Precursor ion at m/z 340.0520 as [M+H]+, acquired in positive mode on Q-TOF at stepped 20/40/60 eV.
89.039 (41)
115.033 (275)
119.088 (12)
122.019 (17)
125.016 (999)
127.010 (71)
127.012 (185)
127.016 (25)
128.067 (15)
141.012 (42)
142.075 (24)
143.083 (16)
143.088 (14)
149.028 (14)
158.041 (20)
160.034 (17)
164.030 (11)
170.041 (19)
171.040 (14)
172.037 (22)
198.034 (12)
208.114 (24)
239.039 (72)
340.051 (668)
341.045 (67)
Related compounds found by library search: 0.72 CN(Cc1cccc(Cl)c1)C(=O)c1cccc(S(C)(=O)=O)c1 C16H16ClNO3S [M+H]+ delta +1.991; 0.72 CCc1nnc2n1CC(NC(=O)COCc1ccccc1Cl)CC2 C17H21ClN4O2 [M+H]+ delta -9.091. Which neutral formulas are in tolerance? C7H13F4N5O2S2 (+0.1 ppm), C14H14ClN3O3S (+0.8 ppm), C11H15ClFN3O4S (-2.5 ppm), C13H11F2N5S2 (+6.9 ppm), C11H9F4N3O5 (-9.2 ppm); 106 CHNOPSFCl formulas within 10 ppm. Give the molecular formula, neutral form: C14H14ClN3O3S. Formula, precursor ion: C14H15ClN3O3S+. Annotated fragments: 141.012 C5H5N2OS+, 125.016 C7H6Cl+, 115.033 C4H7N2S+. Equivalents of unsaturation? 9. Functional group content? carboxylic acid, amide, benzene ring, aryl chloride. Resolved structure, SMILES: CCc1nnsc1C(=O)N(CC(=O)O)Cc1ccc(Cl)cc1.
